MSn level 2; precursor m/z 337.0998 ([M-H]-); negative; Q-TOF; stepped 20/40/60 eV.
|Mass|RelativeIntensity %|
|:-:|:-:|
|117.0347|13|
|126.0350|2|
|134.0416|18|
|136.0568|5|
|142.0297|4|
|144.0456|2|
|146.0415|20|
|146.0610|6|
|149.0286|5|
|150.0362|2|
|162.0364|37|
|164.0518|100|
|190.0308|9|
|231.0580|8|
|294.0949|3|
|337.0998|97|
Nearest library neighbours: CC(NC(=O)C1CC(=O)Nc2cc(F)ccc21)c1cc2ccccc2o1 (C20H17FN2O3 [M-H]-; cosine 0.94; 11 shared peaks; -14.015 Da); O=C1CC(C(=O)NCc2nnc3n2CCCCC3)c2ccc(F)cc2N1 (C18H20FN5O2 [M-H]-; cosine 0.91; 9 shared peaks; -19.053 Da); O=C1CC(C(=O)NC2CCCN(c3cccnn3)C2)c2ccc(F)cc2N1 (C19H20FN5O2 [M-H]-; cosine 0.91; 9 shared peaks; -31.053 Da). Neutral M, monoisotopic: 338.1067. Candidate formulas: C19H15FN2O3 (+1.2 ppm), C15H19F4O2P (+3.5 ppm), C19H18ClF3 (+6.4 ppm), C14H21F2O5P (-7.1 ppm); 80 CHNOPSFCl formulas within 10 ppm. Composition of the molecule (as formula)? C19H15FN2O3. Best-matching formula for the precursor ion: C19H14FN2O3-. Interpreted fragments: 190.0308 C10H5FNO2-, 164.0518 C9H7FNO-, 162.0364 C9H5FNO-, 146.0610 C9H8NO-, 146.0415 C9H5FN-, 136.0568 C8H7FN-, 134.0416 C8H5FN-, 117.0347 C8H5O-. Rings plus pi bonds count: 13. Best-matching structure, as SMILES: O=C1CC(C(=O)NCc2cc3ccccc3o2)c2ccc(F)cc2N1.
